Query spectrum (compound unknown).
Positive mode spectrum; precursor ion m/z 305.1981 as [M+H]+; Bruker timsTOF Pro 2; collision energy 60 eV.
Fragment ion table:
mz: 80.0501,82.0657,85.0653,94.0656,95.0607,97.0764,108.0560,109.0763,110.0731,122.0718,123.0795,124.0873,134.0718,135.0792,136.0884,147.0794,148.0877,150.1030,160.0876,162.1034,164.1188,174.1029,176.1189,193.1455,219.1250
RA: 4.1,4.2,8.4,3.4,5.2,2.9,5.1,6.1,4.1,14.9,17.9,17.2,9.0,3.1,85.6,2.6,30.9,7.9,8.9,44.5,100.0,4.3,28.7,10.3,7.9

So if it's [M+H]+, the molecule itself is 305.1981 - 1.0073 = 304.1908 Da.
Even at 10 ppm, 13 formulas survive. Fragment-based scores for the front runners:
C13H25FN4O3 -0.8 ppm, 89%
C14H29N2O3P -2.5 ppm, 99%
C16H24N4O2 +3.0 ppm, 100%
C15H29ClN2O2 -3.1 ppm, 90%
C9H21FN10O +8.0 ppm, 98%
Of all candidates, C16H24N4O2 explains the product ions best (+3.0 ppm, RDBE 7).
Annotated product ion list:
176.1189 C10H14N3+, loss of C6H11NO2
164.1188 C9H14N3+, loss of C7H11NO2
162.1034 C9H12N3+, loss of C7H13NO2
148.0877 C8H10N3+, loss of C8H15NO2
136.0884 C7H10N3+, loss of C9H15NO2
124.0873 C6H10N3+, loss of C10H15NO2
123.0795 C8H11O+, loss of C8H14N4O
Fragment-to-structure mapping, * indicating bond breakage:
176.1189 *CCCC(C*)c1nnc2n1CCC2
124.0873 *C(*)c1nnc2n1CCC2
Match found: C16H24N4O2 / COC(C(=O)N1CCCC(c2nnc3n2CCC3)C1)C1CC1
